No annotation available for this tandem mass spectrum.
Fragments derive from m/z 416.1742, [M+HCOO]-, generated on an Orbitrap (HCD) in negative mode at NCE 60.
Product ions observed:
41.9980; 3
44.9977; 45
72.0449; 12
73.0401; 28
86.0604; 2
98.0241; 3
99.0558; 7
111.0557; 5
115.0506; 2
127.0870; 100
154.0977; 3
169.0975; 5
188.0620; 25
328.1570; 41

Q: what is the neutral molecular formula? C19H22FN5O2
Output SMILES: CC(=O)NCC(=O)NC1CCN(c2ccc(-c3cccc(F)c3)nn2)CC1
